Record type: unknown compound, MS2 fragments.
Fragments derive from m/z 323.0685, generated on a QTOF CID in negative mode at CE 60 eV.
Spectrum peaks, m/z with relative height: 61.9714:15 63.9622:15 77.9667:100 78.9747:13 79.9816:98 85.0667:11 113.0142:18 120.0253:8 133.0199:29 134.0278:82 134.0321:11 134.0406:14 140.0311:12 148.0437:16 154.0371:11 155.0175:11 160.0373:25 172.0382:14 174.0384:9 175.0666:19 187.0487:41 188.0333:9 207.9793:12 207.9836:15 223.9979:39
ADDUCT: [M-H]-
NEUTRAL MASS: 324.0755
PRECURSOR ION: C12H14F3N2O3S-
FRAGMENTS: 160.0373 C7H5F3N-; 79.9816 H2NO2S-; 77.9667 NO2S-; 63.9622 O2S-; 61.9714 NOS-
FORMULA: C12H15F3N2O3S
RDBE: 5
GROUPS: alcohol, aniline nitrogen, sulfonamide, benzene ring, piperidine, trifluoromethyl
SMILES: NS(=O)(=O)c1ccc(N2CCCC(O)C2)c(C(F)(F)F)c1
NAME: 4-(3-hydroxypiperidin-1-yl)-3-(trifluoromethyl)benzene-1-sulfonamide
